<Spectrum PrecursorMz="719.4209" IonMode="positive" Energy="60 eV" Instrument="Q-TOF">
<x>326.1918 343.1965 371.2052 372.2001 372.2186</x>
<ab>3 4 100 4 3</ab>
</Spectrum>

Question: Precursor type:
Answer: [2M+Na]+
Question: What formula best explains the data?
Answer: C18H28N4O3
Question: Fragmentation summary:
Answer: 371.2052 C18H28N4NaO3+
